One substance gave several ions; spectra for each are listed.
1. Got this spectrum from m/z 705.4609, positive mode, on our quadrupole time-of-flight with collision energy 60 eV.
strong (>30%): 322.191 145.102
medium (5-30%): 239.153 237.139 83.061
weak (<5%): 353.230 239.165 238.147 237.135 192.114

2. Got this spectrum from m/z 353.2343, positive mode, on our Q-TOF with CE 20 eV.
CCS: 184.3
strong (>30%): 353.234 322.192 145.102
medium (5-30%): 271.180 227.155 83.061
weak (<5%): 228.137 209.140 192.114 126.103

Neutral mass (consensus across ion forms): 352.2268 from 705.4609 as [2M+H]+; 352.2270 from 353.2343 as [M+H]+
Question: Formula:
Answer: C21H28N4O
Question: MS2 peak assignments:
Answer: from the [2M+H]+ precursor, 322.191 C20H24N3O+; 239.153 C16H19N2+; 237.139 C16H17N2+; 145.102 C11H13+; 83.061 C4H7N2+
Question: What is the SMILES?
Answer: CN1C(=O)CCC(NCc2ccc3c(c2)CCCC3)C1c1nccn1C
